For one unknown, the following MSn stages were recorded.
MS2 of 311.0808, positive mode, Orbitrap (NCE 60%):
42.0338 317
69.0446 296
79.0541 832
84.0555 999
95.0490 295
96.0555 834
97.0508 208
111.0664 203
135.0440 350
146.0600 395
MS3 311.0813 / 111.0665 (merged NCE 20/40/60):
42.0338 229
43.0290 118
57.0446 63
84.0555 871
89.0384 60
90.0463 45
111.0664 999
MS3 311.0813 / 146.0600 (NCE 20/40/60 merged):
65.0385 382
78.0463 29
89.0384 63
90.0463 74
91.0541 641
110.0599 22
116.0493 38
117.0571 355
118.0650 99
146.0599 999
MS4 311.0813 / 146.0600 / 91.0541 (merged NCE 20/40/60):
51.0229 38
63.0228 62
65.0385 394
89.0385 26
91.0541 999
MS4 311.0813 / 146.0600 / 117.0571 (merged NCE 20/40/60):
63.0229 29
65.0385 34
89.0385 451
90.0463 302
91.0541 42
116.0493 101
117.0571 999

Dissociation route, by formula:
C12H15N4O4S+, minus C8H8O4S gives C4H7N4+
1. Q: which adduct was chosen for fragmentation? [M+H]+
2. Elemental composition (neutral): C12H14N4O4S
3. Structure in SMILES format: S(=O)(=O)(NCc1nncn1C)c1ccc(C(=O)O)c(C)c1
4. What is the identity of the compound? 2-methyl-4-{[(4-methyl-4H-1,2,4-triazol-3-yl)methyl]sulfamoyl}benzoic acid
